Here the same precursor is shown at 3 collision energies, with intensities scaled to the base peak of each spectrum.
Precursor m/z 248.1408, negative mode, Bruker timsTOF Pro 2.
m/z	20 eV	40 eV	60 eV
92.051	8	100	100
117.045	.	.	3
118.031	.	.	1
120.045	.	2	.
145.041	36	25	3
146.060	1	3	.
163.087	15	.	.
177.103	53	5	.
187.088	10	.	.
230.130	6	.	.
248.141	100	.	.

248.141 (C13H18N3O2-) dominates at low energy and 92.051 (C6H6N-) at high energy.
1. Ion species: [M-H]-
2. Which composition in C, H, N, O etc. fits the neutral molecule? C13H19N3O2
3. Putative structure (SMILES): CCCNC(=O)c1ccccc1NC(=O)C(C)N
